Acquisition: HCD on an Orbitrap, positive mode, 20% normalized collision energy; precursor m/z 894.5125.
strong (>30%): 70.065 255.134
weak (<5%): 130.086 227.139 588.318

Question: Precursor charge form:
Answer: [M+H]+
Question: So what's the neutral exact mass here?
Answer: 893.5051
Question: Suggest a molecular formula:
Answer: C50H67N7O8
Question: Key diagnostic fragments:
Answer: 70.065 = pyrrolinium (proline/pyrrolidine immonium)
Question: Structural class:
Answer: Carboxylic acids and derivatives / Amino acids, peptides, and analogues
Question: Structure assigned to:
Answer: Ombitasvir
Question: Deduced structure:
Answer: COC(=O)NC(C(=O)N1CCCC1C(=O)Nc1ccc(C2CCC(c3ccc(NC(=O)C4CCCN4C(=O)C(NC(=O)OC)C(C)C)cc3)N2c2ccc(C(C)(C)C)cc2)cc1)C(C)C
